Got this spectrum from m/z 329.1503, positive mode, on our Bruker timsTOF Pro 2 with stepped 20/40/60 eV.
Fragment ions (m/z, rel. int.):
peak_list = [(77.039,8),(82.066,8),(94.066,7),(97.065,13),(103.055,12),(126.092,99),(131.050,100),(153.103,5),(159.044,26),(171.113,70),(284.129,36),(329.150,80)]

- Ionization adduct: [M+H]+
- Mass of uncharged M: 328.1423
- Composition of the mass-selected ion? C18H21N2O4+
- Peak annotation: 284.129 C17H18NO3+, 171.113 C8H15N2O2+, 159.044 C10H7O2+, 131.050 C9H7O+, 126.092 C7H12NO+, 103.055 C8H7+, 97.065 C6H9O+, 77.039 C6H5+
- Can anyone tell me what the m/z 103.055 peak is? C8H7+
- Determine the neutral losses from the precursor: CH3NO (formamide (or NH3 + CO)) to 284.129
- Informative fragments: 77.039 = phenyl
- Suggest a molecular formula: C18H20N2O4
- Sum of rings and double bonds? 10
- Substructure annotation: amide, benzene ring, pyrrolidine, furan
- Proposed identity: (3aR,7aR)-2-[2-(1-benzofuran-2-yl)acetyl]-octahydropyrano[3,4-c]pyrrole-7a-carboxamide
- Proposed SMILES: NC(=O)C12CCOCC1CN(C(=O)Cc1cc3ccccc3o1)C2
